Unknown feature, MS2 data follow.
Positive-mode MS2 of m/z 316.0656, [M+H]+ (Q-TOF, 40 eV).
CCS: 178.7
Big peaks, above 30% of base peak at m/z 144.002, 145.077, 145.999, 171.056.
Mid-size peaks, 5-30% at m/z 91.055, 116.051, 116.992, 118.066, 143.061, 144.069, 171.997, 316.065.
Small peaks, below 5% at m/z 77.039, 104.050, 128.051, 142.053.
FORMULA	C16H11ClFN3O
SMILES	O=C(Nc1ccc(F)cc1Cl)c1ccc(-n2cccn2)cc1
